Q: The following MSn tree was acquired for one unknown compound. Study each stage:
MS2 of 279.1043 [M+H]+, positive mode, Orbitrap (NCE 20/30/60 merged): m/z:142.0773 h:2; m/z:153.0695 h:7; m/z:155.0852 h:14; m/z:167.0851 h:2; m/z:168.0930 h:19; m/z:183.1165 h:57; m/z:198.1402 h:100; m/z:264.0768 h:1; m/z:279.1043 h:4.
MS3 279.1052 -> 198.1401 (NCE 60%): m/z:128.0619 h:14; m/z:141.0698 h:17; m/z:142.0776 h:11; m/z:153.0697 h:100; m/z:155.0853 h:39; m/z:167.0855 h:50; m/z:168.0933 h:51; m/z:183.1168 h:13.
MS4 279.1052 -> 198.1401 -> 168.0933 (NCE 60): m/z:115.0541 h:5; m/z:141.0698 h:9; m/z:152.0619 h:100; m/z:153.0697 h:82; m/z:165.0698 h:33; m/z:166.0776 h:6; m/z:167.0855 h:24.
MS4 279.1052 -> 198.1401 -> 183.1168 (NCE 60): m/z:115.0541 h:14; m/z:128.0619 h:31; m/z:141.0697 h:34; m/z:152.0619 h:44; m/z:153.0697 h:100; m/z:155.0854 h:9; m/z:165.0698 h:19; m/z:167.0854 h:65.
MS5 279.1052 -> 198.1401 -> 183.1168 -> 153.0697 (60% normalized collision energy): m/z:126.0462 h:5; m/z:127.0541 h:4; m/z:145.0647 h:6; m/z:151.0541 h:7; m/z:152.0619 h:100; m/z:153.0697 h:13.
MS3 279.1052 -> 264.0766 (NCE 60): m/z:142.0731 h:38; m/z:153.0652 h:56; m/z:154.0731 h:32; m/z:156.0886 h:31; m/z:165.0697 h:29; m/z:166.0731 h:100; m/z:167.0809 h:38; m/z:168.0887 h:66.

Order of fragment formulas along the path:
C15H19O3S+ -(HO3S)-> C15H18+ -(C2H6)-> C13H12+
C15H19O3S+ -(HO3S)-> C15H18+ -(CH3)-> C14H15+ -(C2H6)-> C12H9+
Best-fit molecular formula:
C15H18O3S
Identify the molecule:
Gualenic acid
Putative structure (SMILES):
C(C)(C)c1ccc(C)c2c(S(=O)(=O)O)cc(C)c-2c1
